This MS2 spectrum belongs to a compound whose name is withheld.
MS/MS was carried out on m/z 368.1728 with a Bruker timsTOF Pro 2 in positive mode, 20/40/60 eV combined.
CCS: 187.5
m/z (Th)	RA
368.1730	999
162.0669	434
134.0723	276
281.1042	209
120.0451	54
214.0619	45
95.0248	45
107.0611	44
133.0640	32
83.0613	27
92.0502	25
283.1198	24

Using [M+H]+, the arithmetic 368.1728 - 1.0073 gives 367.1655 Da for M.
Candidate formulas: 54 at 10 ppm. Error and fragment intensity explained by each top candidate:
C16H22FN5O4 -0.2 ppm, 100%
C19H21N5O3 +3.0 ppm, 100%
C14H22ClN9O +5.3 ppm, 100%
Equal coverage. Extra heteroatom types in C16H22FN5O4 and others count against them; C19H21N5O3 stands (+3.0 ppm, RDBE 12).
Sub-formulas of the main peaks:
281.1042 C15H13N4O2+, loss of morpholine (C4H9NO)
162.0669 C8H8N3O+, loss of C11H14N2O2
134.0723 C7H8N3+, loss of C12H14N2O3
120.0451 C7H6NO+, loss of C12H16N4O2
107.0611 C6H7N2+, loss of C13H15N3O3
Annotation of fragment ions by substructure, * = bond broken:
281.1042 *C(=O)c1cccc(NC(=O)c2cnc(C3CC3)nc2N)c1
162.0669 *C(=O)c1cnc(C2CC2)nc1N
134.0723 *c1cnc(C2CC2)nc1N
Formula C19H21N5O3 - structure Nc1nc(C2CC2)ncc1C(=O)Nc1cccc(C(=O)N2CCOCC2)c1.
